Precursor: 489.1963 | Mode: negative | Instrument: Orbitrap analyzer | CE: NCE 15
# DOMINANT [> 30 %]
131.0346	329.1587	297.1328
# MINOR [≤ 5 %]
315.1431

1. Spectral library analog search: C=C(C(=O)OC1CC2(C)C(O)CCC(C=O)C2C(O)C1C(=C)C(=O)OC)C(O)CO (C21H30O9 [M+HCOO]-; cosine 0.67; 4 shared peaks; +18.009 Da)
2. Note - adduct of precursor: [M+HCOO]-
3. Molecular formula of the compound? C21H32O10
4. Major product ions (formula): 329.1587 C16H25O7-, 297.1328 C15H21O6-, 131.0346 C5H7O4-
5. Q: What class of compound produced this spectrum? Sesquiterpenoids
6. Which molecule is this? challenge-189
7. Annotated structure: C=C(C(=O)OC1CC2(C)C(O)CCC(O)(CO)C2C(O)C1C(=C)C(=O)OC)C(O)CO
